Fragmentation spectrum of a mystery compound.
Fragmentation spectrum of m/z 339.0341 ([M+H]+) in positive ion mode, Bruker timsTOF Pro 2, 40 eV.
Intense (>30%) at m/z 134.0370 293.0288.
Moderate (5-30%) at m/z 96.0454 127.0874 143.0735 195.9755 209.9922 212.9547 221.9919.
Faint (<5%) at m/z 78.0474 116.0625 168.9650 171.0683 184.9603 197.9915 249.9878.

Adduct [M+H]+ -> M = 339.0341 - 1.0073 = 338.0268 Da
Allowing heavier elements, C14H15BrN2O3 fits at +0.6 ppm (RDBE 8).
Peak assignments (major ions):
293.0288 C13H14BrN2O+, loss of formic acid (or H2O + CO) (CH2O2)
221.9919 C10H9BrN+, loss of C4H7NO3
209.9922 C9H9BrN+, loss of C5H7NO3
195.9755 C8H7BrN+, loss of C6H9NO3
134.0370 C8H6O2+, loss of C6H10BrN2O
127.0874 C6H11N2O+, loss of C8H5BrO2
96.0454 C5H6NO+, loss of C9H10BrNO2
Proposed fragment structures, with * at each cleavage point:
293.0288 *C(c1cccc(Br)c1)N(C)Cc1nocc1C
209.9922 *CN(C)C(*)c1cccc(Br)c1
195.9755 *C(c1cccc(Br)c1)N(*)C
134.0370 *c1cccc(C(*)C(=O)O)c1
The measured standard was 2-(3-bromophenyl)-2-{methyl[(4-methyl-1,2-oxazol-3-yl)methyl]amino}acetic acid (C14H15BrN2O3), SMILES C(C(=O)O)(c1cccc(Br)c1)N(C)Cc1nocc1C.
